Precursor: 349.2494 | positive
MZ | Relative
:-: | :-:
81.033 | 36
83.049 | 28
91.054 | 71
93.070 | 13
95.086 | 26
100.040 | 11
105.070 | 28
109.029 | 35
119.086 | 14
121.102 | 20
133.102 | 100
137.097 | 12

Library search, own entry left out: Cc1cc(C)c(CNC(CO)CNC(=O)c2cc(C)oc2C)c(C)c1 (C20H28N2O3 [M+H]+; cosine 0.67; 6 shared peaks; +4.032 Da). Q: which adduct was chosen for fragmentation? [M+H]+. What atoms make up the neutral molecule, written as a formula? C20H32N2O3. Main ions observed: 133.102 C10H13+, 91.054 C7H7+, 81.033 C5H5O+. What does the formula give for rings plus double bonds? 6. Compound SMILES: CCN(CC)Cc1ccc(C(=O)NCC2CCC3(CCCCC3)O2)o1. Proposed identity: 5-[(diethylamino)methyl]-N-({1-oxaspiro[4.5]decan-2-yl}methyl)furan-2-carboxamide. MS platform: Bruker timsTOF Pro 2. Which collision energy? 40 eV. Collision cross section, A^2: 197.1.
